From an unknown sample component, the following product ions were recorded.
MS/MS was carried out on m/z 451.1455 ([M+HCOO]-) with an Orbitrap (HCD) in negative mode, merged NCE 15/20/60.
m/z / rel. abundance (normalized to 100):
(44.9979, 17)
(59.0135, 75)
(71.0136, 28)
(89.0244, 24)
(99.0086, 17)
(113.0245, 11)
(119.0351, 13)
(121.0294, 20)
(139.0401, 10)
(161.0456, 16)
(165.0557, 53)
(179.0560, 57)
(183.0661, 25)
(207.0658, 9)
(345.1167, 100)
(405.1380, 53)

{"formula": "C17H26O11", "np_class": "Terpenoids / Monoterpenoids", "name": "8-O-Acetylharpagide", "smiles": "CC(=O)OC1(C)CC(O)C2(O)C=COC(OC3OC(CO)C(O)C(O)C3O)C12", "reported_from": "Ajuga decumbens, Ajuga reptans, Scrophularia scorodonia, Ajuga taiwanensis, among others"}
